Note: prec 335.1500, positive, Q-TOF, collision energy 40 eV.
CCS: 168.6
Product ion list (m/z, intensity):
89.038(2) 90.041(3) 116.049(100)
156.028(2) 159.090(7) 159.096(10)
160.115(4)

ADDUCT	[M+H]+
NEUTRAL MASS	334.1430
FORMULA	C19H18N4O2
RDBE	13
SMILES	COc1ccccc1-c1noc(CN(C)Cc2ccc(C#N)cc2)n1
